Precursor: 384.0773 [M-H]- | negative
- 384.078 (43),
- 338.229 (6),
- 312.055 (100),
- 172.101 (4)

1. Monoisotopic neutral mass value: 385.0848
2. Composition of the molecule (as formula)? C18H21Cl2NO4
3. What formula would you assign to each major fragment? 312.055 C15H16Cl2NO2-
4. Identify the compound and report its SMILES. O=C(O)CCN(C(=O)C1CC1c1cccc(Cl)c1Cl)C1CCOCC1
5. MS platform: Bruker timsTOF Pro 2
6. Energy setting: 20 eV
7. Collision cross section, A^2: 202.5
